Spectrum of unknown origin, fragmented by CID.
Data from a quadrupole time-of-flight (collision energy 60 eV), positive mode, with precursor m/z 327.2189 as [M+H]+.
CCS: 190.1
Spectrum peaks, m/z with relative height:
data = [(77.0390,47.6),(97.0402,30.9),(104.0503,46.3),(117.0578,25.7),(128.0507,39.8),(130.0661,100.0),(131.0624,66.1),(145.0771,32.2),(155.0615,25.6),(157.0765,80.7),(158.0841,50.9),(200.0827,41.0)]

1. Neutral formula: C19H26N4O
2. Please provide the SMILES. CCC1CCCN(C(=O)Nc2cn(-c3ccccc3)nc2C)CC1
